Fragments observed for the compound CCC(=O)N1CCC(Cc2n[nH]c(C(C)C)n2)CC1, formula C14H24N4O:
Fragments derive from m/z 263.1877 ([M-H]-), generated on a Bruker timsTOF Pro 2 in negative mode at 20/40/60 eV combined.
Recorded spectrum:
30-100%	263.1883 [C14H23N4O-], 207.1619 [C11H19N4-]
5-30%	191.1312 [C10H15N4-], 190.1351 [C11H16N3-], 178.1348 [C10H16N3-], 123.0798 [C8H11O-]
0-5%	163.1112, 162.1031 [C9H12N3-], 108.0569 [C5H6N3-]
